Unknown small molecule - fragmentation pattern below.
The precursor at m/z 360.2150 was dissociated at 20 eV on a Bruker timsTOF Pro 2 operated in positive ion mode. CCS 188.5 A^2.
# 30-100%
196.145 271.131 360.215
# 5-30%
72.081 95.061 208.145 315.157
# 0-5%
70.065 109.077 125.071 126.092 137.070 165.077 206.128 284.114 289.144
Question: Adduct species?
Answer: [M+H]+
Question: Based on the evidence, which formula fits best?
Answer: C17H25N7O2
Question: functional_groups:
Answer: amide; tertiary amine; aniline nitrogen; morpholine; pyrazole
Question: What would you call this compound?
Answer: 6-({[(2S,3S)-4-ethyl-3-(1-methyl-1H-pyrazol-4-yl)morpholin-2-yl]methyl}amino)-N-methylpyridazine-3-carboxamide
Question: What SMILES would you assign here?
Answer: CCN1CCOC(CNc2ccc(C(=O)NC)nn2)C1c1cnn(C)c1
